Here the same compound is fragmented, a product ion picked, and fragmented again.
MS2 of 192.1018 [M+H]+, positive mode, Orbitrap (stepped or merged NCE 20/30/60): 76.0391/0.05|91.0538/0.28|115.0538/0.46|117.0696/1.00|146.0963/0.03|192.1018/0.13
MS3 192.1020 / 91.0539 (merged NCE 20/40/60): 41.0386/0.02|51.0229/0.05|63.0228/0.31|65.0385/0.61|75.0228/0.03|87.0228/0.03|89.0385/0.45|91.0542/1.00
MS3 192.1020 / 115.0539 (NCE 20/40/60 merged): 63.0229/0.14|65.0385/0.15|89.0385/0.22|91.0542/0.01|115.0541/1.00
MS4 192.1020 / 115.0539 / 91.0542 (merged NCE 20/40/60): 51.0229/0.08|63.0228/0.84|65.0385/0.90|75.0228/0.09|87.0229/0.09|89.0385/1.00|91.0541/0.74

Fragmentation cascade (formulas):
C11H14NO2+, minus C4H7NO2 gives C7H7+
C11H14NO2+, minus C2H7NO2 gives C9H7+, minus C2 gives C7H7+
Determine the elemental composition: C11H13NO2. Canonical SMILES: O=C(O)CNC1Cc2ccccc2C1.
